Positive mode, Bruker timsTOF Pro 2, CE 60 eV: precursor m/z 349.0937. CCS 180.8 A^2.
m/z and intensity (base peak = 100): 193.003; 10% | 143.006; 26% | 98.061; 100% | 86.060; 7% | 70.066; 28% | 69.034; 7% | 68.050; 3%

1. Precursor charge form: [M+H]+
2. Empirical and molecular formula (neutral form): C15H16ClF3N2O2
3. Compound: N-[1-(4-chlorophenyl)-2,2,2-trifluoroethyl]-3-(2-oxopyrrolidin-1-yl)propanamide
4. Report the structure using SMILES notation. O=C(CCN1CCCC1=O)NC(c1ccc(Cl)cc1)C(F)(F)F
